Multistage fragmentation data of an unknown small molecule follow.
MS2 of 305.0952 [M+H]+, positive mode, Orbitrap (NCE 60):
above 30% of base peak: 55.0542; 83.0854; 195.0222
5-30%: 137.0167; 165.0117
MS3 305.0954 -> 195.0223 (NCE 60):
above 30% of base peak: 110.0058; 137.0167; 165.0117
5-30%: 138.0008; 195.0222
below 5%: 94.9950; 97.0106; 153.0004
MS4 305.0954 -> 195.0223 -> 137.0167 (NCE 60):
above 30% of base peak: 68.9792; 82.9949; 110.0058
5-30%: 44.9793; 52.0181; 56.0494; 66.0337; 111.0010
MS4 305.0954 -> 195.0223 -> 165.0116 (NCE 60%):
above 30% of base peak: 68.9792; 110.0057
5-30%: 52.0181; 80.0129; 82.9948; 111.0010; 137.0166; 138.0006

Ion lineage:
C15H17N2O3S+ -(C7H10O)-> C8H7N2O2S+ -(C2H2O2)-> C6H5N2S+
C15H17N2O3S+ -(C7H10O)-> C8H7N2O2S+ -(CH2O)-> C7H5N2OS+
1. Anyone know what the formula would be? C15H16N2O3S
2. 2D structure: O=C(Nc1nc2cc3c(cc2s1)OCO3)C1CCCCC1
